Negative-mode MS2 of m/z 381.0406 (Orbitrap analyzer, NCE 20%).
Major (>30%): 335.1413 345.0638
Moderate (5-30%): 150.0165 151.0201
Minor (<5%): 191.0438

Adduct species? [M+Cl]-
Which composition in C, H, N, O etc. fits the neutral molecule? C13H13F3N4O2S
Composition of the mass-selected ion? C13H13ClF3N4O2S-
Identify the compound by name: N-[(1,3-thiazol-2-yl)methyl]-2-[3-(trifluoromethyl)-1H,4H,6H,7H-pyrano[4,3-c]pyrazol-1-yl]acetamide
In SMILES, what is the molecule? O=C(Cn1nc(C(F)(F)F)c2c1CCOC2)NCc1nccs1
